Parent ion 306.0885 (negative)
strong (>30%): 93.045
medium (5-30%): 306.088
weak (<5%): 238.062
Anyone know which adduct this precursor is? [M-H]-. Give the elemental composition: C17H13N3O3. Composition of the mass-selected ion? C17H12N3O3-. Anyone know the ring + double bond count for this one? 13. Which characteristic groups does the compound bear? amide; benzene ring; pyridine; furan. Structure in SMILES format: O=C(Nc1ccccc1C(=O)Nc1ccncc1)c1ccco1. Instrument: Orbitrap ID-X. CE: 30% (normalized).
